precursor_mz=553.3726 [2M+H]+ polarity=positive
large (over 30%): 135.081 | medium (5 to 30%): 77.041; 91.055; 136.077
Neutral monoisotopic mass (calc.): 276.1838. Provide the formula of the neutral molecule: C16H24N2O2. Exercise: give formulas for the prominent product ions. 136.077 C8H10NO+, 135.081 C9H11O+, 91.055 C7H7+. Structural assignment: CCOc1ccccc1CN(C)C(=O)C1CCCC1N. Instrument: Bruker timsTOF Pro 2. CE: 60 eV. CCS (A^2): 231.3.
